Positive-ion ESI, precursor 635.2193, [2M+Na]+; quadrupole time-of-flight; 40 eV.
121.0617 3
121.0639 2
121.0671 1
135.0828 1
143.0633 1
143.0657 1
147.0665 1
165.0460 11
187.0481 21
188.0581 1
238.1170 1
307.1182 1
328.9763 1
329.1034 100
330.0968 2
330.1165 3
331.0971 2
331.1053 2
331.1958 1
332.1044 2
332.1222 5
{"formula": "C14H18N4O2S", "groups": "amide; thiazole; pyrimidine", "smiles": "Cc1nc(C)c(CC(=O)Nc2nc(C(C)C)cs2)c(=O)[nH]1"}
